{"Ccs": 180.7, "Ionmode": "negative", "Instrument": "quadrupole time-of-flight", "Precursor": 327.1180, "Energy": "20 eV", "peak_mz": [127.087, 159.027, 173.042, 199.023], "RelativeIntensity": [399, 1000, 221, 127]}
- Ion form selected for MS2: [M-H]-
- Determine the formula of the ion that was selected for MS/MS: C18H19N2O2S-
- Formula: C18H20N2O2S
- Compute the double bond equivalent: 10
- What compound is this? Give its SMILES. CN(CC(=O)NC1CC1)C(=O)CSc1ccc2ccccc2c1
